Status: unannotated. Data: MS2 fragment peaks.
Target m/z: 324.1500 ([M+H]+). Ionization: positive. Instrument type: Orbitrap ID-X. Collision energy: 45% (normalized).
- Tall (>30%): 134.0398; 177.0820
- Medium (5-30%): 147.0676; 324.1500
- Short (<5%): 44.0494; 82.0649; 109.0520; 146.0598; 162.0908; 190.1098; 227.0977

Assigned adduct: [M+H]+. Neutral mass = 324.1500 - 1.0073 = 323.1427 Da.
Accurate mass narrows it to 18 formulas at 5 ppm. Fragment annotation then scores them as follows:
C9H16F3N9O -0.8 ppm, 75%
C19H18FN3O -2.1 ppm, 100%
C12H15F2N9 +2.7 ppm, 87%
C14H21N5O2S +3.5 ppm, 16%
Peak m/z 147.0676 is consistent with C9H9NO+, a subformula of C19H18FN3O but not of C12H15F2N9.
best_formula=C19H18FN3O ppm_error=-2.1 rdbe=12
The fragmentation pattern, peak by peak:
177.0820 C10H10FN2+, loss of C9H9NO
147.0676 C9H9NO+, loss of C10H10FN2
146.0598 C9H8NO+, loss of C10H11FN2
134.0398 C8H5FN+, loss of C11H14N2O
Annotated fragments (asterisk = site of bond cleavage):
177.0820 *CN(C*)Cc1ccc(C#N)cc1F
147.0676 *C1CC(*)c2cccc(=O)n2C1
146.0598 *C1CC(*)c2cccc(=O)n2C1
134.0398 *Cc1ccc(C#N)cc1F
Hence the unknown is N#Cc1ccc(CN2CC3CC(C2)c2cccc(=O)n2C3)c(F)c1, corresponding to C19H18FN3O.
